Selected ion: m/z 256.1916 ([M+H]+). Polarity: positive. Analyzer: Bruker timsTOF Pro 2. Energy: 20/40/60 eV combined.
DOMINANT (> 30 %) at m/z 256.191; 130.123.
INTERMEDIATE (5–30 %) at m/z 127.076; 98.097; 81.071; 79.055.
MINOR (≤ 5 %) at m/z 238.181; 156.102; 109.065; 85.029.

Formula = C14H25NO3
Groups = amide, methoxy, piperidine
Smiles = COCC1CCN(C(=O)CCC2CCCO2)CC1
